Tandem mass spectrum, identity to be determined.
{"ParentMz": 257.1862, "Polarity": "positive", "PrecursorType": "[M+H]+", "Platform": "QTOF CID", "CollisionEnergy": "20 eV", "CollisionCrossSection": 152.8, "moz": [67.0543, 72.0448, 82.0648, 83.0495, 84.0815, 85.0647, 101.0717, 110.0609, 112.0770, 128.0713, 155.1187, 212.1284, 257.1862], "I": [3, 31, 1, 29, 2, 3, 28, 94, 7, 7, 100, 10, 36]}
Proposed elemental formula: C13H24N2O3. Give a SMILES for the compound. CN(C)C(=O)N1CCC(OCC2CCOC2)CC1.
